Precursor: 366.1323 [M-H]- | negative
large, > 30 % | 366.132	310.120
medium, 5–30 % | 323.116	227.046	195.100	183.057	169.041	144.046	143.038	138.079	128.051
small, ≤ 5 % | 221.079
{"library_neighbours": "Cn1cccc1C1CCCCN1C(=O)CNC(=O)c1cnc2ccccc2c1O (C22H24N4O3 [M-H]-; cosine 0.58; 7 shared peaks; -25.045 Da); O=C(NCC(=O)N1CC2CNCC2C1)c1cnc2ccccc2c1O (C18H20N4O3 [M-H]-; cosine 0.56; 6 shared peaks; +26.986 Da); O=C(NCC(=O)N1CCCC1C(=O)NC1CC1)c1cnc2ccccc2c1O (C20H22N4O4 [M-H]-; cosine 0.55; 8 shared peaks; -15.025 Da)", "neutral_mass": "367.1393", "formula": "C17H17N7O3", "precursor_ion": "C17H16N7O3-", "fragments": "183.057 C11H7N2O-, 144.046 C9H6NO-, 128.051 C9H6N-", "name": "4-hydroxy-N-{2-oxo-2-[3-(2H-1,2,3,4-tetrazol-5-yl)pyrrolidin-1-yl]ethyl}quinoline-3-carboxamide", "smiles": "O=C(NCC(=O)N1CCC(c2nn[nH]n2)C1)c1cnc2ccccc2c1O", "instrument": "Bruker timsTOF Pro 2", "collision_energy": "20/40/60 eV combined", "ccs": "180.5"}
